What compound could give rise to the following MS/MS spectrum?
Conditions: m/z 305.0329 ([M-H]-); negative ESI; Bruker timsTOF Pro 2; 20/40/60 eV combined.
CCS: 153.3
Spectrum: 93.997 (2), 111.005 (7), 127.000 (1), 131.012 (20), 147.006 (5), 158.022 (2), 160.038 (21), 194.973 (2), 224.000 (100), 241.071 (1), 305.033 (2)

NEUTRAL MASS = 306.0398
FORMULA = C10H9F3N4O2S
GROUPS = sulfonamide; benzene ring; aryl fluoride
NAME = 3,4,5-trifluoro-N-methyl-N-[(4H-1,2,4-triazol-3-yl)methyl]benzene-1-sulfonamide
SMILES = CN(Cc1nnc[nH]1)S(=O)(=O)c1cc(F)c(F)c(F)c1
